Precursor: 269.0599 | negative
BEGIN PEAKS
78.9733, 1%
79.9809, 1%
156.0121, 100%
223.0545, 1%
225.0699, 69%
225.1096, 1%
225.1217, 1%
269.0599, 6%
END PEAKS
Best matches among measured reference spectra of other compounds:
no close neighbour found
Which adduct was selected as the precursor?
[M-H]-
Formulas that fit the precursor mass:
C11H14N2O4S (-0.9 ppm), C11H20ClFS2 (-2.7 ppm), C10H12FN4O2P (-3.8 ppm), C12H15FN2S2 (+4.1 ppm), C11H12ClFN4O (-4.4 ppm); 17 CHNOPSFCl formulas within 5 ppm
Neutral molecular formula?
C11H14N2O4S
Unsaturation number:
6
Present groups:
carboxylic acid; aniline nitrogen; sulfonamide; benzene ring
Elucidated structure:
C=CCN(C)c1ccc(S(N)(=O)=O)cc1C(=O)O
Which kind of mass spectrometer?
Orbitrap ID-X
Collision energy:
15% (normalized)
